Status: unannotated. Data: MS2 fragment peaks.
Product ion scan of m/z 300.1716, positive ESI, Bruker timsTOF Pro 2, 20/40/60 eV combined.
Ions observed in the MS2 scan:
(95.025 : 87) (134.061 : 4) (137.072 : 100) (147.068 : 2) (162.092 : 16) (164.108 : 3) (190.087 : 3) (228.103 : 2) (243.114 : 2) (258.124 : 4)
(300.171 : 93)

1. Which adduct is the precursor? [M+H]+
2. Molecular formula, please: C17H21N3O2
3. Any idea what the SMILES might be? CCCn1cc(C(=O)N2CC(C)Oc3cc(C)ccc32)cn1
4. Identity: 2,7-dimethyl-4-(1-propyl-1H-pyrazole-4-carbonyl)-3,4-dihydro-2H-1,4-benzoxazine
